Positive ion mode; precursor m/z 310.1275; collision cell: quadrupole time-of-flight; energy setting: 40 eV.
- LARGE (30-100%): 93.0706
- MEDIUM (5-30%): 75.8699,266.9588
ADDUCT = [M+H]+
FORMULA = C15H19NO6
FRAGMENTS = 93.0706 C7H9+
SMILES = COc1cccc(OC)c1CC(=O)N1CCOC(C(=O)O)C1
NAME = 4-[2-(2,6-dimethoxyphenyl)acetyl]morpholine-2-carboxylic acid
